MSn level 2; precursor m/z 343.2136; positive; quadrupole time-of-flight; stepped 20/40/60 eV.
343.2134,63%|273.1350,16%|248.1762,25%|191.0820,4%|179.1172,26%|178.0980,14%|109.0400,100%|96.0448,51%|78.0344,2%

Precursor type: [M+H]+. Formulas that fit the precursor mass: C19H26N4O2 (+2.2 ppm), C11H30N6O4S (+4.1 ppm), C14H26F4N4O (+6.0 ppm); 33 CHNOPSFCl formulas within 10 ppm. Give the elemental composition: C19H26N4O2. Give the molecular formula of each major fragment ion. 273.1350 C14H17N4O2+; 248.1762 C14H22N3O+; 191.0820 C10H11N2O2+; 179.1172 C10H15N2O+; 178.0980 C9H12N3O+; 109.0400 C5H5N2O+; 96.0448 C5H6NO+. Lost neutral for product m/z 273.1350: C5H10. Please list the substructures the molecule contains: amide, pyridine, pyrrolidine, pyrazole. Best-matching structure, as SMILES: CCC(CC)n1ncc(C(=O)N2CCC(Oc3cccnc3)C2)c1C.
